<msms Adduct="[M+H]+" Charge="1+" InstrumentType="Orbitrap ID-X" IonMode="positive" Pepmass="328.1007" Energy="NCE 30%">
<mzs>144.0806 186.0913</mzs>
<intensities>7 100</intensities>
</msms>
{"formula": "C18H17NO3S", "precursor_ion": "C18H18NO3S+", "smiles": "S(=O)(=O)(c1ccccc1)C(c1ccccc1)c1c(C)noc1C"}
